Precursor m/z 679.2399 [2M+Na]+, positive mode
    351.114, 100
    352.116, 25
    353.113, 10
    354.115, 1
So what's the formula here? C18H20N2O2S. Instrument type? Bruker timsTOF Pro 2. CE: 20 eV. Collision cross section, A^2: 256.5.
